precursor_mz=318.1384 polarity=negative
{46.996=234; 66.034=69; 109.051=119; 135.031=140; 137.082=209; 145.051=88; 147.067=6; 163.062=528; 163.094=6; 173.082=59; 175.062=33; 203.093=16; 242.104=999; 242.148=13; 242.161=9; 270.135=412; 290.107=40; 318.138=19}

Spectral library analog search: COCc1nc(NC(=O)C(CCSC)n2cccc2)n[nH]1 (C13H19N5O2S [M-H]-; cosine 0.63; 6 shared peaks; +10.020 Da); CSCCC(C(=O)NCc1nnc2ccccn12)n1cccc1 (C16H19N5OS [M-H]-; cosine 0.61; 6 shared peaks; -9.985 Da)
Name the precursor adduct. [M-H]-
Proposed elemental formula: C15H21N5OS
Determine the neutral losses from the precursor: CH4S (methanethiol) to 270.135
Predicted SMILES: CSCCC(C(=O)Nc1n[nH]c(C2CCC2)n1)n1cccc1
Instrument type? Orbitrap ID-X
Which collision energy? NCE 45
